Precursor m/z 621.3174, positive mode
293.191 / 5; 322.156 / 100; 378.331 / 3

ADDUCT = [2M+Na]+
FORMULA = C17H21N3O2
INSTRUMENT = Bruker timsTOF Pro 2
COLLISION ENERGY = 20/40/60 eV combined
CCS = 240.1
